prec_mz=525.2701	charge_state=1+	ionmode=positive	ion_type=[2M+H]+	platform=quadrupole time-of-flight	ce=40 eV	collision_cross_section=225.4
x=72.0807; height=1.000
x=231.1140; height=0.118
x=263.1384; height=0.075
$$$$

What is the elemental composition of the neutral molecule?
C14H18N2O3
Annotated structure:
COC(=O)c1cccc(CNC(=O)NC2CC2C)c1
